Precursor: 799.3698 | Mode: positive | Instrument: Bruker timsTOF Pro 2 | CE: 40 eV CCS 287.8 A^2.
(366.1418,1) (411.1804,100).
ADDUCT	[2M+Na]+
FORMULA	C23H24N4O2
RDBE	14
